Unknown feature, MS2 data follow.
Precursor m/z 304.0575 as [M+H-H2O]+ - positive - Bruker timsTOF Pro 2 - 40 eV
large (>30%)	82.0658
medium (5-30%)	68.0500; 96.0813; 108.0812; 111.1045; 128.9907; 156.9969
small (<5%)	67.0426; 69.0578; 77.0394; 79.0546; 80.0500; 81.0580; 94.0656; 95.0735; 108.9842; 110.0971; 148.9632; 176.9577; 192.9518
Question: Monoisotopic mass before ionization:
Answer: 321.0602
Question: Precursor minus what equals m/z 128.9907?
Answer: C7H13NO2S
Question: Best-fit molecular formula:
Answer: C13H17ClFNO3S
Question: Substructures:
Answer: alcohol; sulfonamide; benzene ring; aryl fluoride; aryl chloride
Question: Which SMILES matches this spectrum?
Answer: CC(C)(O)CN(C1CC1)S(=O)(=O)c1cccc(Cl)c1F
